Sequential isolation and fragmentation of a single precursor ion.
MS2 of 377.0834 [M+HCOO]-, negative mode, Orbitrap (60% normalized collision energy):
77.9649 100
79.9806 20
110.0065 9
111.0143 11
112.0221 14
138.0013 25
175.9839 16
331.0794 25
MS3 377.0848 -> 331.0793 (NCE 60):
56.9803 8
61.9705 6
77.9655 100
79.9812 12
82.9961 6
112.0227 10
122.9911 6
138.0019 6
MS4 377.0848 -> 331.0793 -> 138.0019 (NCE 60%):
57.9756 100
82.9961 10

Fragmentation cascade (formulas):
C14H21N2O6S2- -(CH2O2)-> C13H19N2O4S2-
formula	C13H20N2O4S2
smiles	Cc1cc(S(N)(=O)=O)sc1C(=O)N(C)CC1CCCOC1
